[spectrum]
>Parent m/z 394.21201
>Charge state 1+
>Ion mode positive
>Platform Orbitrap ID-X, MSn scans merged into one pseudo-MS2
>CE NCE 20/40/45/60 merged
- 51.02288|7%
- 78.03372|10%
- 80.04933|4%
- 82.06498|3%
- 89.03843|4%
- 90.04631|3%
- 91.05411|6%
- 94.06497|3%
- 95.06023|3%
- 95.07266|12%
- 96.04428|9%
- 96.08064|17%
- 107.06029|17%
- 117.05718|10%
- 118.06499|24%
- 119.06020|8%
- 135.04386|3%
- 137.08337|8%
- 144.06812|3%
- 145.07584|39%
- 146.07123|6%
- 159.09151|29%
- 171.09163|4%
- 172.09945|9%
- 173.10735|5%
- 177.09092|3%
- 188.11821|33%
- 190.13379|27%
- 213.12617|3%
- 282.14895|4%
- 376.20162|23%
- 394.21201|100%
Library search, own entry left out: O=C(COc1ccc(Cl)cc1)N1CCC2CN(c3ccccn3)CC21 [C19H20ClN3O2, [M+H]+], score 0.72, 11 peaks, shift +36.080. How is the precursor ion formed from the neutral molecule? [M+H]+. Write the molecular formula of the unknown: C23H27N3O3. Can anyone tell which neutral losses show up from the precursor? H2O (water) to 376.20162. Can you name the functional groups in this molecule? amide, benzene ring, pyridine, pyrrolidine. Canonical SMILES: CC1(C)Cc2cccc(OCC(=O)N3CCC4CN(c5ccccn5)CC43)c2O1.
